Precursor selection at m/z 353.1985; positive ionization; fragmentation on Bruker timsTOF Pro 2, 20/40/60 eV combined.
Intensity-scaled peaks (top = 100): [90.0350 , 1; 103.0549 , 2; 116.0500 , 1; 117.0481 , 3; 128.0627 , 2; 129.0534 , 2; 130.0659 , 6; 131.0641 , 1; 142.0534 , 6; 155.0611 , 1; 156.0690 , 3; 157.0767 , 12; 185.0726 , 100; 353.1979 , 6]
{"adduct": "[M+H]+", "formula": "C20H24N4O2", "smiles": "Cc1cnn(-c2ccc(C(=O)N3CCC(NC(=O)C4CC4)CC3)cc2)c1"}
